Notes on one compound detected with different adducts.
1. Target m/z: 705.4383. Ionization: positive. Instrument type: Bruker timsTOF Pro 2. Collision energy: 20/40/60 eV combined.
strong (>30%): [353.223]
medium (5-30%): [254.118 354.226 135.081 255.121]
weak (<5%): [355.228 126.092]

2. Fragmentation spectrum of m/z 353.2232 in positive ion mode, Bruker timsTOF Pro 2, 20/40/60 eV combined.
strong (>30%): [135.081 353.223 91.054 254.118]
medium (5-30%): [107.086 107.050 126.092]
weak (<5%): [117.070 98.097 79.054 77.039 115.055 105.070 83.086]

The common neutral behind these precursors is 352.2155 from 705.4383 as [2M+H]+; 352.2159 from 353.2232 as [M+H]+.
1. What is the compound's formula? C22H28N2O2
2. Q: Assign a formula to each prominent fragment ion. from the [2M+H]+ precursor, 353.223 C22H29N2O2+, 254.118 C16H16NO2+, 135.081 C9H11O+, 126.092 C7H12NO+
3. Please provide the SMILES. CCOc1ccccc1CNc1ccc(C(=O)N2CCCCCC2)cc1
